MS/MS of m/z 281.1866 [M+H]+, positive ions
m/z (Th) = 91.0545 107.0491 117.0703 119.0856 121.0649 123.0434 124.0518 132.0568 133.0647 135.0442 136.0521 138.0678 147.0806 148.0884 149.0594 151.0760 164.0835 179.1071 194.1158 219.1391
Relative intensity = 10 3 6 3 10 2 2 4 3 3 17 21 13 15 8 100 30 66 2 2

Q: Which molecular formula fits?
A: C15H24N2O3
Q: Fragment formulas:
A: 179.1071 C11H15O2+; 164.0835 C10H12O2+; 151.0760 C9H11O2+; 138.0678 C8H10O2+; 136.0521 C8H8O2+
Q: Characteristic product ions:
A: 121.0649 = methoxybenzyl; 91.0545 = benzyl/tropylium
Q: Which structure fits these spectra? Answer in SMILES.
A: COc1ccc(CC(C)NC(=O)C(C)(C)N)cc1OC
Q: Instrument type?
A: Bruker timsTOF Pro 2
Q: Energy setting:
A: 40 eV
Q: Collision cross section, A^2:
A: 164.2
